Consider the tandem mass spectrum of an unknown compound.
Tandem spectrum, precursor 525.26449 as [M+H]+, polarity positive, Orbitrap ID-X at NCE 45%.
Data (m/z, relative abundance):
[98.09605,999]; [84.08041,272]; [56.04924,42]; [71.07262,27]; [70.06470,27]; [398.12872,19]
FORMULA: C27H36N6O3S
SMILES: Cc1cnc(Nc2ccc(OCCN3CCCC3)cc2)nc1Nc1cccc(S(=O)(=O)NC(C)(C)C)c1
NAME: Fedratinib
